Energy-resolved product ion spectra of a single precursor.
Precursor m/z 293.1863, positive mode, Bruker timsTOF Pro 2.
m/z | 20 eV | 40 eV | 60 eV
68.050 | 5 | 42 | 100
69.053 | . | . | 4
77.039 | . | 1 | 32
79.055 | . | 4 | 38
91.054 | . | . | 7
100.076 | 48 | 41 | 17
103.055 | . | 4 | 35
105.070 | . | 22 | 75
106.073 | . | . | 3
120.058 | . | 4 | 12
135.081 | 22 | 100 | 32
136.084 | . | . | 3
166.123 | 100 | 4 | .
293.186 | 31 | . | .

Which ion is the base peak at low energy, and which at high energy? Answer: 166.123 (C10H16NO+) and 68.050 (C4H6N+), respectively.
PRECURSOR_TYPE: [M+H]+
Which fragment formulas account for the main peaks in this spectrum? 166.123 C10H16NO+, 135.081 C9H11O+, 120.058 C8H8O+, 105.070 C8H9+, 103.055 C8H7+, 100.076 C5H10NO+, 79.055 C6H7+, 77.039 C6H5+
Molecular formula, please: C16H24N2O3
Report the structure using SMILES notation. COc1ccccc1CCN(C)C(=O)C1CC(OC)CN1
